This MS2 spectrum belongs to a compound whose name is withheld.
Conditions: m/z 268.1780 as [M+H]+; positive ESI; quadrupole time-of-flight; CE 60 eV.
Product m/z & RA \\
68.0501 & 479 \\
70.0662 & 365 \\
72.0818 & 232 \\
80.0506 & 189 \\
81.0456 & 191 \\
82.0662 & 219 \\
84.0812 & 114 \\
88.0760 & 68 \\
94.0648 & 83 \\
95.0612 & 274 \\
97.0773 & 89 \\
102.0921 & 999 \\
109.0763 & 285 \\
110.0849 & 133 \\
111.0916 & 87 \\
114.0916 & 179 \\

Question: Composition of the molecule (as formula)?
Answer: C12H21N5O2
Question: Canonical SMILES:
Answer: COCCN1CCCN(Cc2cn(C)nn2)CC1=O
